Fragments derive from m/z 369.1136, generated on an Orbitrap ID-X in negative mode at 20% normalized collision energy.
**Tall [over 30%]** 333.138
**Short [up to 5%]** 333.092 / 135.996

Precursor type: [M+Cl]-. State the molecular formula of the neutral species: C18H23ClN2O2. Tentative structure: CCC(CC)C1CC(NC(=O)c2ccc(C#N)c(Cl)c2)CCO1.
